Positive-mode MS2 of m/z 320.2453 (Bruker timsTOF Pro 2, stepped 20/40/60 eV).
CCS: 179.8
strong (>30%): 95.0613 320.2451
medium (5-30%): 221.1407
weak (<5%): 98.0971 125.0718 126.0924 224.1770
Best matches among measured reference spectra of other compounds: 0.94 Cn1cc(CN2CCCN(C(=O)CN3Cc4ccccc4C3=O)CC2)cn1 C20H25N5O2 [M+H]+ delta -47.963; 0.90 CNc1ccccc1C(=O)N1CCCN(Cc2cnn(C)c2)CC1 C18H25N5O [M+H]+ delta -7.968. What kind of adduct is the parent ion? [M+H]+. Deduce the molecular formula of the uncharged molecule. C17H29N5O. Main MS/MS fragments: 224.1770 C12H22N3O+, 221.1407 C11H17N4O+, 126.0924 C7H12NO+, 95.0613 C5H7N2+. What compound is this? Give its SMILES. C1CN(Cc2cnn(C)c2)CCN(C(=O)N(C)C2CCCC2)C1. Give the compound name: N-cyclopentyl-N-methyl-4-[(1-methyl-1H-pyrazol-4-yl)methyl]-1,4-diazepane-1-carboxamide.
